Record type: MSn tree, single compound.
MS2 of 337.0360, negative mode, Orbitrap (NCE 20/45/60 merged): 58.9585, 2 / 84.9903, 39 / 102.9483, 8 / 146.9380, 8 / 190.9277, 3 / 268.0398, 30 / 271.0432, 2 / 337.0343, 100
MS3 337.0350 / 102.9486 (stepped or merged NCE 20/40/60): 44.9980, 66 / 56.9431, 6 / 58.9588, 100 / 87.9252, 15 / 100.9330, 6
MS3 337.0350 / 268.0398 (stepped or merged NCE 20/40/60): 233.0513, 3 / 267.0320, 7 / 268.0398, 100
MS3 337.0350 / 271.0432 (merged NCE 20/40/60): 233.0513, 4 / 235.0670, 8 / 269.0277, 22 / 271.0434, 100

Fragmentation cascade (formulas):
C16H9ClF3N2O-, minus CF2O gives C15H9ClFN2-
1. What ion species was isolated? [M-H]-
2. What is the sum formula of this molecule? C16H10ClF3N2O
3. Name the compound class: Quinolines and derivatives / Aminoquinolines and derivatives
4. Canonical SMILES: FC(F)(F)Oc1ccc(Nc2ccc3cccc(Cl)c3n2)cc1
